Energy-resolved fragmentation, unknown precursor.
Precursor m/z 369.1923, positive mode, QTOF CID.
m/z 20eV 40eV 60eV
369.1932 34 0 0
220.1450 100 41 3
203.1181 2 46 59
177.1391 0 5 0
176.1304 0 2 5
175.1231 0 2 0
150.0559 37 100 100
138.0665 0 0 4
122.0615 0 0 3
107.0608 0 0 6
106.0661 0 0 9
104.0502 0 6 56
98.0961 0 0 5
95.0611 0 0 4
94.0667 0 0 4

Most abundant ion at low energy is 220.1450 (C12H18N3O+); at high energy it is 150.0559 (C8H8NO2+).
What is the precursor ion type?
[M+H]+
Base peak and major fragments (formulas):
220.1450 C12H18N3O+; 203.1181 C12H15N2O+; 150.0559 C8H8NO2+; 104.0502 C7H6N+
Which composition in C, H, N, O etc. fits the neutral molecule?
C20H24N4O3
In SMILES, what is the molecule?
O=C(NC(Cc1ccncc1)C(=O)O)c1ccc(N2CCCCCC2)nc1
What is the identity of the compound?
2-{[6-(azepan-1-yl)pyridin-3-yl]formamido}-3-(pyridin-4-yl)propanoic acid
